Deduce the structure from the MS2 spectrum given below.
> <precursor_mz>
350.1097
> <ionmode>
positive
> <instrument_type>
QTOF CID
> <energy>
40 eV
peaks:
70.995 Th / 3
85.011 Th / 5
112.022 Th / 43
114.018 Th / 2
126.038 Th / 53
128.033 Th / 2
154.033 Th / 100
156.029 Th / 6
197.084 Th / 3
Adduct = [M+H]+
Neutral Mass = 349.1016
Precursor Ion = C17H21ClN3OS+
Fragments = 154.033 C7H8NOS+; 126.038 C6H8NS+; 112.022 C5H6NS+
Formula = C17H20ClN3OS
Rdbe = 9
Groups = amide, aniline nitrogen, benzene ring, piperazine, thiazole, aryl chloride
Smiles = c1cc(N2CCN(C(=O)CCc3csc(C)n3)CC2)ccc1Cl
